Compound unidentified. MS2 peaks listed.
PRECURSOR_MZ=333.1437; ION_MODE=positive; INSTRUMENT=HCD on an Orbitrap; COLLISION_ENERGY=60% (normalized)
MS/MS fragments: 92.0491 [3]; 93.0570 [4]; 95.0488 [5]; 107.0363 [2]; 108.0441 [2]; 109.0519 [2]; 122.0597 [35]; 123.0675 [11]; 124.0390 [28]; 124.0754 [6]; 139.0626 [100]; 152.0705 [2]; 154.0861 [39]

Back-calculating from [M+H]+, 333.1437 - 1.0073 yields a neutral mass of 332.1364 Da.
Entry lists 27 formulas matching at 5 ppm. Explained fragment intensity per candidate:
C12H21ClN6O3 +0.2 ppm, 100%
C11H21N6O4P +0.7 ppm, 100%
C17H20N2O5 -2.4 ppm, 100%
Tie-break: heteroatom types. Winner C17H20N2O5 (-2.4 ppm, RDBE 9); runner-up C12H21ClN6O3 needs more element kinds.
Going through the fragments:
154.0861 C8H12NO2+, loss of C9H9NO3
139.0626 C7H9NO2+, loss of C10H12NO3
124.0754 C7H10NO+, loss of C10H11NO4
123.0675 C7H9NO+, loss of C10H12NO4
122.0597 C7H8NO+, loss of C10H13NO4
The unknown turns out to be 1,3-bis(2,4-dimethoxyphenyl)urea; its formula is C17H20N2O5 and its SMILES is c1c(OC)ccc(NC(=O)Nc2ccc(OC)cc2OC)c1OC.
So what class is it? Benzenoids > Benzene and substituted derivatives
